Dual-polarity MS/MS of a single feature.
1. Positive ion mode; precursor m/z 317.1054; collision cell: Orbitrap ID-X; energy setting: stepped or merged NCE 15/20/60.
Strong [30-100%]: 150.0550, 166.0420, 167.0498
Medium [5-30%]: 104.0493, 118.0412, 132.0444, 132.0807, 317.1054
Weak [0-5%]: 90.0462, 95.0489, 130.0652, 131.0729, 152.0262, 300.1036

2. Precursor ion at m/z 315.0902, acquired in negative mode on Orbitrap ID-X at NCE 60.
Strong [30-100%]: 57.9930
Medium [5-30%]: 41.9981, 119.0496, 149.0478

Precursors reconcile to 316.0981 from 317.1054 as [M+H]+; 316.0975 from 315.0902 as [M-H]-.
1. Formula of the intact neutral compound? C17H17ClN2O2
2. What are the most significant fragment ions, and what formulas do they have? from the [M+H]+ precursor, 166.0420 C9H9ClN+, 150.0550 C8H8NO2+, 132.0807 C9H10N+, 132.0444 C8H6NO+, 104.0493 C7H6N+
3. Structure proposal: O=C(NO)c1ccc(CN2CCCc3cc(Cl)ccc32)cc1
